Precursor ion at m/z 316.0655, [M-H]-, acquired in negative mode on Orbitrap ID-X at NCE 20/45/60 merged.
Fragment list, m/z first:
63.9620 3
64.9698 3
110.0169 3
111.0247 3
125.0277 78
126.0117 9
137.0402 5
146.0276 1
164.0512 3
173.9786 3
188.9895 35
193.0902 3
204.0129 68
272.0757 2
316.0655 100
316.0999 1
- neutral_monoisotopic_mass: 317.0733
- Give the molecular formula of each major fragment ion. 111.0247 C6H4FO-; 110.0169 C6H3FO-; 63.9620 O2S-
- What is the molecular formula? C13H16FNO5S
- Note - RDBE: 6
- Anyone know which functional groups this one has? carboxylic acid, methoxy, sulfonamide, benzene ring, aryl fluoride
- Identify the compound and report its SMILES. COc1ccc(S(=O)(=O)NC2CCC(C(=O)O)C2)cc1F
